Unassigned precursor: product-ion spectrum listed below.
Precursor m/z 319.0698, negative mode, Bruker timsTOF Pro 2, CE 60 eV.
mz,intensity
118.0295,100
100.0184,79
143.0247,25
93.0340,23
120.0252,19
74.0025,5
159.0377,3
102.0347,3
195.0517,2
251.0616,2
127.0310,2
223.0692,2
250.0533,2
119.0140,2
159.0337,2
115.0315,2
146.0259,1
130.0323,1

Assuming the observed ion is [M-H]-, M is 319.0698 + 1.0073 = 320.0771 Da.
Formula: C16H11F3N2O2, -0.6 ppm, RDBE 11 (one of 81 candidates at 10 ppm).
Subformula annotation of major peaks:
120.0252 C7H3FN-, loss of C9H7F2NO2
118.0295 C7H4NO-, loss of C9H6F3NO
102.0347 C7H4N-, loss of C9H6F3NO2
100.0184 C7H2N-, loss of C9H8F3NO2
93.0340 C6H5O-, loss of C10H5F3N2O
The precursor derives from N-[(4-cyano-2-fluorophenyl)methyl]-2-(difluoromethoxy)benzamide (C16H11F3N2O2), SMILES N#Cc1ccc(CNC(=O)c2ccccc2OC(F)F)c(F)c1.
